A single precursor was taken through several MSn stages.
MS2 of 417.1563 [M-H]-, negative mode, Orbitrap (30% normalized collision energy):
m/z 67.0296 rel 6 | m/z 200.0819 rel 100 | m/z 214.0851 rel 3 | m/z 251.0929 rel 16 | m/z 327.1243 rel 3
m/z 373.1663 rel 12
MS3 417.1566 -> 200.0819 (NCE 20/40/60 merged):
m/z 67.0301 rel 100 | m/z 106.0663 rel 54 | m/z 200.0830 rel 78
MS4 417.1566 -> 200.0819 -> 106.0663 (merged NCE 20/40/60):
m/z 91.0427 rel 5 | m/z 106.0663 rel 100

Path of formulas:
C23H21N4O4- -(C12H11NO3)-> C11H10N3O- -(C4H2N2O)-> C7H8N-
Formula	C23H22N4O4
Smiles	c12c(C(=O)Nc3cccc(C)c3)cnn1C(c1ccccc1OCC)C=C(C(=O)O)N2
